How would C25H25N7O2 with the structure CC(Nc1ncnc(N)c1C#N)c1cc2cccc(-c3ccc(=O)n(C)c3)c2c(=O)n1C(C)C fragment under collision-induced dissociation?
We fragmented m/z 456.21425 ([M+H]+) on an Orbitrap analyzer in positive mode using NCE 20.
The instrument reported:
456.21442  100 C25H26N7O2+; 279.11316  8 C17H15N2O2+; 321.16046  4 C20H21N2O2+; 414.16928  4 C22H20N7O2+; 136.06149  4 C5H6N5+
